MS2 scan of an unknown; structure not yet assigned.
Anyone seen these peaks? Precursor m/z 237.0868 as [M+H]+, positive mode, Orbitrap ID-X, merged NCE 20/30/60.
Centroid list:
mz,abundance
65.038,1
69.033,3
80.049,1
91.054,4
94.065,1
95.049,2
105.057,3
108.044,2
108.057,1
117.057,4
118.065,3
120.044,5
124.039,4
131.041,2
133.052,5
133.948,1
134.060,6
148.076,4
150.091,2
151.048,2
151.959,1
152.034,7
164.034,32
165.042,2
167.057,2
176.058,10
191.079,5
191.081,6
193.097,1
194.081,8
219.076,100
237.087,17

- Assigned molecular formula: C11H12N2O4
- Write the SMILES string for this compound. COc1ccc(C(=O)O)cc1N1CCNC1=O
- Which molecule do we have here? 4-methoxy-3-(2-oxoimidazolidin-1-yl)benzoic acid
